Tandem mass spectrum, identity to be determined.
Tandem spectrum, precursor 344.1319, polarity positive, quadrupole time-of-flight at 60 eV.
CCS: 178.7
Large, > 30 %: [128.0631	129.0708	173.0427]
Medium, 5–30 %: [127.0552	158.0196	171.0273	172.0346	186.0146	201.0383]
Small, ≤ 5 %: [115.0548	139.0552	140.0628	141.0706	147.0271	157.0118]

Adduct [M+H]+ -> M = 344.1319 - 1.0073 = 343.1246 Da
Mass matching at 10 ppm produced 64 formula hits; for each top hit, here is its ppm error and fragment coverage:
C19H21NO3S +1.2 ppm, 100%
C13H22N5O2PS +4.2 ppm, 100%
C12H18FN7O2S +5.7 ppm, 100%
C13H22N5O2PS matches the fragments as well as C19H21NO3S; still, the formula is C19H21NO3S (+1.2 ppm, RDBE 10).
Explained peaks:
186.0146 C11H6OS+, loss of C8H16NO2
173.0427 C11H9S+, loss of C8H13NO3
172.0346 C11H8S+, loss of C8H14NO3
171.0273 C11H7S+, loss of C8H15NO3
158.0196 C10H6S+, loss of C9H16NO3
Answer: C19H21NO3S, COC(=O)C1CCN(C(=O)c2sccc2-c2ccc(C)cc2)CC1
